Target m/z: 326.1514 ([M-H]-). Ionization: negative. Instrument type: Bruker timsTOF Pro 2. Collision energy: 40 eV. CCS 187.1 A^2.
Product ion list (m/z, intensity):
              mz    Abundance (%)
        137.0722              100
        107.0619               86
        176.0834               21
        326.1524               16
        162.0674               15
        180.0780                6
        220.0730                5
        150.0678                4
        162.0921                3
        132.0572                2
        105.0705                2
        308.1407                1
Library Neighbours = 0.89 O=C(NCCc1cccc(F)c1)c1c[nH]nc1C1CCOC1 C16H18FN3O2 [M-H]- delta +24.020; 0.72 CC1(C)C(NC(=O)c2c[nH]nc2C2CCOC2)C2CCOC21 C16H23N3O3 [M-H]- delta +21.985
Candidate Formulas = C18H21N3O3 (+1.2 ppm), C13H24F3N3OS (-1.7 ppm), C13H27FNO5P (-7.4 ppm), C13H27F2N3S2 (-8.5 ppm); 38 CHNOPSFCl formulas within 10 ppm
Formula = C18H21N3O3
Fragments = 180.0780 C8H10N3O2-; 176.0834 C9H10N3O-; 162.0674 C8H8N3O-; 137.0722 C7H9N2O-; 107.0619 C6H7N2-
Smiles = O=C(NCC1(O)Cc2ccccc2C1)c1c[nH]nc1C1CCOC1
